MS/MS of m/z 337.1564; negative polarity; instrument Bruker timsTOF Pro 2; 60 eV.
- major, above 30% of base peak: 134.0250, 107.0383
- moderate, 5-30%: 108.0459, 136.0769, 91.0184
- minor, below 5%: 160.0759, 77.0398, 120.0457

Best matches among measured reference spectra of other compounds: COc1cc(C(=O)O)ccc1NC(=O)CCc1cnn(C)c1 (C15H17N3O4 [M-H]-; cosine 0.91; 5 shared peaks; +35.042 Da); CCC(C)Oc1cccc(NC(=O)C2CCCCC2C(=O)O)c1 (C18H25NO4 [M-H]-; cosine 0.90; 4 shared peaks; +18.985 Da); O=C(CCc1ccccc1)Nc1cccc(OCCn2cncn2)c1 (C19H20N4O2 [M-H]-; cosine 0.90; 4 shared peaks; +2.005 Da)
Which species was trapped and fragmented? [M-H]-
Anyone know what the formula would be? C20H22N2O3
Formula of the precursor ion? C20H21N2O3-
Putative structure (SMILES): CCOc1cccc(NC(=O)C2CCN(C(=O)c3ccccc3)C2)c1
